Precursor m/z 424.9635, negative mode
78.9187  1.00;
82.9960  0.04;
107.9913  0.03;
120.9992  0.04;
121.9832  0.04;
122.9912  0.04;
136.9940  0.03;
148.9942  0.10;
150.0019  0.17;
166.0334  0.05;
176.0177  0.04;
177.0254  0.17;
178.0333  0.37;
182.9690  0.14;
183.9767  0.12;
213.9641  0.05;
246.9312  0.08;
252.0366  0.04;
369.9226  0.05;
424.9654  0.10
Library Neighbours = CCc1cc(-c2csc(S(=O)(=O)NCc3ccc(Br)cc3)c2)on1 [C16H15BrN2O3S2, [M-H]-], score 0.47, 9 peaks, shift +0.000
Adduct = [M-H]-
Formula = C16H15BrN2O3S2
Fragments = 246.9312 C7H6BrNO2S-, 183.9767 C7H7BrN-, 182.9690 C6H3N2OS2-, 178.0333 C9H8NOS-, 177.0254 C9H7NOS-, 150.0019 C7H4NOS-, 148.9942 C7H3NOS-, 78.9187 Br-
Diagnostic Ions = 78.9187 = bromide
Smiles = CCc1cc(-c2csc(S(=O)(=O)Nc3ccc(C)cc3Br)c2)on1
Instrument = Orbitrap ID-X
Collision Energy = 45% (normalized)
